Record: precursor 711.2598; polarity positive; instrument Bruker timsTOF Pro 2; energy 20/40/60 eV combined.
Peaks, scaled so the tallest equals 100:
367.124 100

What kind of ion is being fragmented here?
[2M+Na]+
Elemental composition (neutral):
C16H19F3N2O3
